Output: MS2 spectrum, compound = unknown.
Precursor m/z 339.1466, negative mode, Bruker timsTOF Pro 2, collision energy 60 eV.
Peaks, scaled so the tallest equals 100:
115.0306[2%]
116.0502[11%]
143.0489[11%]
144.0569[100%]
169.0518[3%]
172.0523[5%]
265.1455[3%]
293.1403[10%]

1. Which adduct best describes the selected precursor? [M-H]-
2. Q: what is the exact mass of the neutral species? 340.1535
3. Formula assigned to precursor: C18H19N4O3-
4. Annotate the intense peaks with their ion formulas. 293.1403 C17H17N4O-; 172.0523 C9H6N3O-; 144.0569 C8H6N3-
5. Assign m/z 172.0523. C9H6N3O-
6. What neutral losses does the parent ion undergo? CH2O2 (formic acid (or H2O + CO)) to 293.1403
7. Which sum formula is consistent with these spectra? C18H20N4O3
8. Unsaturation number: 11
9. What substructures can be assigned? carboxylic acid, amide, benzene ring, pyrrolidine
10. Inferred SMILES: O=C(O)C1CC2CCCCC2N1C(=O)c1ccc(-c2ncn[nH]2)cc1
